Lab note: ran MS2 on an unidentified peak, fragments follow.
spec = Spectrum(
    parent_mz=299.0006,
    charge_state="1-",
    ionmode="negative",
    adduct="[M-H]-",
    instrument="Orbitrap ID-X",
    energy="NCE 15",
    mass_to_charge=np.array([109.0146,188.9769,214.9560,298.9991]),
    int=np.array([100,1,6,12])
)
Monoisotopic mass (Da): 300.0084. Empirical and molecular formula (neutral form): C10H9ClN4O3S. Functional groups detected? amide, sulfone, benzene ring, aryl chloride. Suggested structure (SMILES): O=C(CS(=O)(=O)c1ccc(Cl)cc1)Nc1ncn[nH]1. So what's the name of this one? 2-[(4-chlorophenyl)sulfonyl]-N-(1H-1,2,4-triazol-3-yl)acetamide.
